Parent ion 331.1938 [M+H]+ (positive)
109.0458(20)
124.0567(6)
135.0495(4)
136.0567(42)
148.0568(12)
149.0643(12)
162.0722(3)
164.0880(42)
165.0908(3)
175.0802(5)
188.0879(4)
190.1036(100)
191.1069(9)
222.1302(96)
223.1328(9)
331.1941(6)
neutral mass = 330.1856
candidate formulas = C16H28FN2O2P (-2.2 ppm), C18H23FN4O (+2.8 ppm), C19H32Cl2 (-4.8 ppm), C13H29F2N2O3P (-5.6 ppm), C11H20F2N10 (+7.5 ppm); 28 CHNOPSFCl formulas within 10 ppm
formula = C18H23FN4O
precursor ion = C18H24FN4O+
smiles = COC1CCN(c2ccc(F)cc2CN(C)c2ncccn2)CC1
name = N-{[5-fluoro-2-(4-methoxypiperidin-1-yl)phenyl]methyl}-N-methylpyrimidin-2-amine
instrument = Bruker timsTOF Pro 2
collision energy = stepped 20/40/60 eV
ccs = 172.1
